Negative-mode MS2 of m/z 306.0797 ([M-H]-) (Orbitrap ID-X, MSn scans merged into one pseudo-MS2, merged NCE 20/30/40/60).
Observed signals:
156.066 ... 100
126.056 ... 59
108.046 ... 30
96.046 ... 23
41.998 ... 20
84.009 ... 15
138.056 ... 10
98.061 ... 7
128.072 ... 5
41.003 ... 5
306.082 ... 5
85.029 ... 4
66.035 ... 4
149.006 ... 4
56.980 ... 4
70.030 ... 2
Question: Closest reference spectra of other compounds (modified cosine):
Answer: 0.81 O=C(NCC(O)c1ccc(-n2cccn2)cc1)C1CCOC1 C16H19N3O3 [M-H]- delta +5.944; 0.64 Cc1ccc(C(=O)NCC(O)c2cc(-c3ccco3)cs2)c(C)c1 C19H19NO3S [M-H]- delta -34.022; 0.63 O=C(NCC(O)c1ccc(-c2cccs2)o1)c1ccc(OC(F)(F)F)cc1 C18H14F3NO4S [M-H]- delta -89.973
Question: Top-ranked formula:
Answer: C15H17NO4S
Question: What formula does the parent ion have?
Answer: C15H16NO4S-
Question: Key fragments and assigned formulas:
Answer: 156.066 C7H10NO3-, 138.056 C7H8NO2-, 126.056 C6H8NO2-, 108.046 C6H6NO-, 98.061 C5H8NO-, 96.046 C5H6NO-, 84.009 C3H2NO2-, 41.998 CNO-
Question: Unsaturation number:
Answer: 8
Question: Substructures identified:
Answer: amide; alcohol; furan; thiophene
Question: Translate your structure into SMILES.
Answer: O=C(NCC(O)c1ccc(-c2cccs2)o1)C1CCOC1
